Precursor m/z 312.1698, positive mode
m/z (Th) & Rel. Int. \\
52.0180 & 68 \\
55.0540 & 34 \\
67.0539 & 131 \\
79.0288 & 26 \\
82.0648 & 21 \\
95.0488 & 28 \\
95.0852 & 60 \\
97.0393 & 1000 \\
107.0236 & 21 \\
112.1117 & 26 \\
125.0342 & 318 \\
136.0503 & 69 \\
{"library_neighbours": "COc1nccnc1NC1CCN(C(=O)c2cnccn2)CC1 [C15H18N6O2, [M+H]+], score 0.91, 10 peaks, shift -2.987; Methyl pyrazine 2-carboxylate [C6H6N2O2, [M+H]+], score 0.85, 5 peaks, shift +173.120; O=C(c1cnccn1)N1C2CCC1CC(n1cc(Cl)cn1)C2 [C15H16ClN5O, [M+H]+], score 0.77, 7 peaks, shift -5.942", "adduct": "[M+H]+", "formula": "C18H21N3O2", "fragments": "136.0503 C6H6N3O+; 67.0539 C5H7+; 52.0180 C3H2N+", "groups": "amide, benzene ring, piperidine", "smiles": "O=C(c1cnccn1)N1CCC(CCOc2ccccc2)CC1", "name": "2-[4-(2-PHENOXYETHYL)PIPERIDINE-1-CARBONYL]PYRAZINE", "instrument": "Orbitrap ID-X", "collision_energy": "NCE 60%"}
